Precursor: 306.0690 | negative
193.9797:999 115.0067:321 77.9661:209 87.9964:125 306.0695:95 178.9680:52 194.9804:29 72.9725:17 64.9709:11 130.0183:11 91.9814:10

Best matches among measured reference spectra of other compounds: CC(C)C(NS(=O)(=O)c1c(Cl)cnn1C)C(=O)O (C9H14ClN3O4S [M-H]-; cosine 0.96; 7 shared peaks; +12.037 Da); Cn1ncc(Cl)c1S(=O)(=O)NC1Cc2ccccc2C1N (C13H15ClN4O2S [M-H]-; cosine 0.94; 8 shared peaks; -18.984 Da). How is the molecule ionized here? [M-H]-. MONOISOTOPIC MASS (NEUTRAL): 307.0757. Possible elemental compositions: C10H15F5NO2P (+0.7 ppm), C11H18ClN3O3S (+1.7 ppm), C14H14ClF4N (+3.9 ppm), C7H16F2N3O6P (+5.9 ppm); 55 CHNOPSFCl formulas within 10 ppm. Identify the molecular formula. C11H18ClN3O3S. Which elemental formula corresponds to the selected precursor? C11H17ClN3O3S-. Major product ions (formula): 193.9797 C4H5ClN3O2S-, 178.9680 C4H4ClN2O2S-, 115.0067 C4H4ClN2-, 77.9661 NO2S-. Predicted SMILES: Cn1ncc(Cl)c1S(=O)(=O)NCC1(O)CCCCC1. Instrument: Bruker timsTOF Pro 2. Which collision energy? 40 eV. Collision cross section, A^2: 165.4.
